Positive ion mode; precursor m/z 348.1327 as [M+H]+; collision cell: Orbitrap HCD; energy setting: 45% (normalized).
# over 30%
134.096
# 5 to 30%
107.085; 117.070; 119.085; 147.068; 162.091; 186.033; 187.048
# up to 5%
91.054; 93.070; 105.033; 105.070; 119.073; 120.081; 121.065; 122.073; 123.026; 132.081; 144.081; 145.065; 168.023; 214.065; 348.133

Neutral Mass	347.1245
Formula	C18H16F3N3O
Rdbe	11
Smiles	Cc1cc(C)cc(NC(=O)Cn2c(C(F)(F)F)nc3ccccc32)c1
